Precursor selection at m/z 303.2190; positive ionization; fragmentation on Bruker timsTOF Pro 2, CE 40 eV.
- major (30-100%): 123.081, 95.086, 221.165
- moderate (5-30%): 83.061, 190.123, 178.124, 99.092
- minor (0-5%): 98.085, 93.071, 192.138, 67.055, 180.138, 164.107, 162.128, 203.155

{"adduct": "[M+H]+", "formula": "C17H26N4O", "fragments": "221.165 C13H21N2O+, 190.123 C12H16NO+, 178.124 C11H16NO+, 123.081 C8H11O+, 99.092 C5H11N2+, 98.085 C5H10N2+, 95.086 C7H11+, 83.061 C4H7N2+", "smiles": "c1(C2CN(C(=O)C3=CCCCCC3)CCN2C)nccn1C"}
